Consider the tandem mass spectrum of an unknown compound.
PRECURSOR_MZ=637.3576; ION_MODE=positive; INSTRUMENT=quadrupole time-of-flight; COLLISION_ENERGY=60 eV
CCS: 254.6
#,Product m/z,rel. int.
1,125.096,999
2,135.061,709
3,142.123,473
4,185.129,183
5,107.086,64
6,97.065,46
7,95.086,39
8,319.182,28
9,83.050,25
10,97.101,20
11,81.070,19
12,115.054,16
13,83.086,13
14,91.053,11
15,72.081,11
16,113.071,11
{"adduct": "[2M+H]+", "fragments": "185.129 C9H17N2O2+, 142.123 C8H16NO+, 125.096 C8H13O+", "formula": "C18H23FN2O2", "rdbe": "8", "groups": "urea; benzene ring; aryl fluoride", "smiles": "c12ccc(F)cc1C(NC(=O)NC1C3CCOC3C1(C)C)CC2"}
